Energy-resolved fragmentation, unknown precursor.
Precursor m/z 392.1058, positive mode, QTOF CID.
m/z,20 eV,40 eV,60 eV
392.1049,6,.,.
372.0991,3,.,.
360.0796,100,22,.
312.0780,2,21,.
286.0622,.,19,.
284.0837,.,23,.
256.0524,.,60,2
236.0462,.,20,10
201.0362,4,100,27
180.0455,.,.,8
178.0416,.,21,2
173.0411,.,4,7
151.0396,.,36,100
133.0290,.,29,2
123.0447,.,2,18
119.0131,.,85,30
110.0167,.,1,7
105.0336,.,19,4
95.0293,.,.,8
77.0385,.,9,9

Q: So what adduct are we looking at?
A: [M+H]+
Q: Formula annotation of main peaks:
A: 360.0796 C17H12F2N3O4+, 312.0780 C16H11FN3O3+, 201.0362 C9H7F2O3+, 119.0131 C7H3O2+, 105.0336 C7H5O+
Q: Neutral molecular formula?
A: C18H15F2N3O5
Q: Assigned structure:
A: COC(=O)c1n[nH]c2ccc(NC(=O)c3ccc(OC(F)F)c(OC)c3)cc12
Q: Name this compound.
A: methyl 5-[4-(difluoromethoxy)-3-methoxybenzamido]-1H-indazole-3-carboxylate
